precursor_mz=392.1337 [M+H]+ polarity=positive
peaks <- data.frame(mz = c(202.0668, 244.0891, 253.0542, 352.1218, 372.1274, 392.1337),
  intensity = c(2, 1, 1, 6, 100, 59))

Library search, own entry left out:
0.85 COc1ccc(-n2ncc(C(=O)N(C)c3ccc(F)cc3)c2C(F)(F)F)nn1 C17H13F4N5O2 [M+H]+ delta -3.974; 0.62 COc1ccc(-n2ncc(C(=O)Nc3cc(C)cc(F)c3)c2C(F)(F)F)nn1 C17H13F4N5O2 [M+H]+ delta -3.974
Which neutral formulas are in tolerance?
C18H16F3N5O2 (+2.1 ppm), C14H22ClF4N3O3 (-5.5 ppm), C23H16F3N3 (-8.2 ppm), C19H22ClN3O4 (-8.8 ppm), C17H24Cl2FN3O2 (+8.9 ppm); 125 CHNOPSFCl formulas within 10 ppm
Determine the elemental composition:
C18H16F3N5O2
Connectivity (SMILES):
COc1ccc(-n2ncc(C(=O)N(C)c3cccc(C)c3)c2C(F)(F)F)nn1
Which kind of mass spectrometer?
Bruker timsTOF Pro 2
Collision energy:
20 eV
CCS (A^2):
185.6
